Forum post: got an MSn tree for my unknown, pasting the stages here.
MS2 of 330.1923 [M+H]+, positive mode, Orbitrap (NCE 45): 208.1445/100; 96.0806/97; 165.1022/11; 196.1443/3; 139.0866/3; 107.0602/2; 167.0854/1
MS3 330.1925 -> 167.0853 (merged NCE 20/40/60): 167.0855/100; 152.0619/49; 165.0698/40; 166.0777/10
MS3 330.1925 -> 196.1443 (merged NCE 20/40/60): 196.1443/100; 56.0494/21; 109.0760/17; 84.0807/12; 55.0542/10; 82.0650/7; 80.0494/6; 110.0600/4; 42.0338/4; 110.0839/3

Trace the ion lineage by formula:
C17H24N5O2+ -(C7H6N2O)-> C10H18N3O+
1. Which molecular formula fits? C17H23N5O2
2. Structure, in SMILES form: CC(C)c1nnc(C2CCN(CC(=O)Nc3cccnc3)CC2)o1
